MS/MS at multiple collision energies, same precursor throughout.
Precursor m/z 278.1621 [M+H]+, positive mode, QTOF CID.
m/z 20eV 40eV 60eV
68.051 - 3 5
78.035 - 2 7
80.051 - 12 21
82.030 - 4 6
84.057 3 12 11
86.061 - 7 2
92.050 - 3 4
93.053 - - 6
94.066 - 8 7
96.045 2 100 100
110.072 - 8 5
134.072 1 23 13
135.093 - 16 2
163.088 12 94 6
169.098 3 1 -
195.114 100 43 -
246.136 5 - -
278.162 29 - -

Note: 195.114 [C10H15N2O2+] is the top peak at low CE, replaced by 96.045 [C5H6NO+] once the energy is high.
Formula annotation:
C13H19N5O2
Q: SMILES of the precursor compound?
COC1CC(c2nc(C)n[nH]2)N(Cc2cc(C)no2)C1
